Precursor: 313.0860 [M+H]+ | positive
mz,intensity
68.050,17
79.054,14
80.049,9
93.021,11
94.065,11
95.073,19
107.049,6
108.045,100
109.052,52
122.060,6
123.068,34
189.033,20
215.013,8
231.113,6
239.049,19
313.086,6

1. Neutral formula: C13H16N2O5S
2. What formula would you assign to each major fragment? 239.049 C10H11N2O3S+, 189.033 C6H9N2O3S+, 123.068 C7H9NO+, 109.052 C6H7NO+, 108.045 C6H6NO+, 95.073 C6H9N+, 79.054 C6H7+, 68.050 C4H6N+
3. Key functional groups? carboxylic acid; methoxy; sulfonamide; pyridine; pyrrolidine
4. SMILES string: COc1cncc(S(=O)(=O)N2C3CCC2C(C(=O)O)C3)c1
5. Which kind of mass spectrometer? Bruker timsTOF Pro 2
6. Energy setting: 40 eV
7. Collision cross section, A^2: 166.6
